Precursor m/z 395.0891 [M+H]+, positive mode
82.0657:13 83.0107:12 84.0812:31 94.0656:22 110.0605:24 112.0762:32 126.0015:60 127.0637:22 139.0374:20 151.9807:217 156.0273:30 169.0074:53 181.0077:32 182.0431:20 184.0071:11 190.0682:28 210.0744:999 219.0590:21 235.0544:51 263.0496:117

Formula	C15H17F3N2O5S
Fragments	112.0762 C6H10NO+; 84.0812 C5H10N+
Smiles	O=C(OC)c1sccc1NC(=O)C1CCN(C(=O)OCC(F)(F)F)CC1
Instrument	Bruker timsTOF Pro 2
Collision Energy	40 eV
Ccs	182.1
